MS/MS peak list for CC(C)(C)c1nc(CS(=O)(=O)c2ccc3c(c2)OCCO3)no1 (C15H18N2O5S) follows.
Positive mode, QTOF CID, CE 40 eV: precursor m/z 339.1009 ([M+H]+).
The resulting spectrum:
<mzs>191.0820 183.0119 164.0716 163.0510 149.0601 140.0953 136.0530 135.0564 121.0293 108.0212 80.0259</mzs>
<intensities>12 10 6 8 10 12 100 10 4 8 8</intensities>
<ion>"" "C8H7O3S+" "" "" "" "C7H12N2O+" "C8H8O2+" "" "C7H5O2+" "C6H4O2+" "C5H4O+"</ion>
